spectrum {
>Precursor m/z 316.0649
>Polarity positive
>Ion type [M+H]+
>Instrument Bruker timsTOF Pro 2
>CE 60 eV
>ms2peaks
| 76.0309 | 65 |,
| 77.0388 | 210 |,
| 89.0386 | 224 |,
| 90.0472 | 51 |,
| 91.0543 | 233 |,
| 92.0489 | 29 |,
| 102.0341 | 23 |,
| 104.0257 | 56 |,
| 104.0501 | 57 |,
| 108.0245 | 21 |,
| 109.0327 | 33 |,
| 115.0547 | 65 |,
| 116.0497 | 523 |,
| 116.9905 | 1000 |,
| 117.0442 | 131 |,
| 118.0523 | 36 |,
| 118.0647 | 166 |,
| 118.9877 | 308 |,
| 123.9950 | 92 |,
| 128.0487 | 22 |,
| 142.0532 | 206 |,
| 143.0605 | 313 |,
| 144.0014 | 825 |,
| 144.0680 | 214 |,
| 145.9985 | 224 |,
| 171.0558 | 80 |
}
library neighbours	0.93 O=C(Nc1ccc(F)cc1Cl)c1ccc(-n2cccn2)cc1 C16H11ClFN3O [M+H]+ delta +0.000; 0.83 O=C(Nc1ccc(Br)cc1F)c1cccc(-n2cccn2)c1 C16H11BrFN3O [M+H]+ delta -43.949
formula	C16H11ClFN3O
diagnostic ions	77.0388 = phenyl
smiles	O=C(Nc1ccc(Cl)cc1F)c1ccc(-n2cccn2)cc1
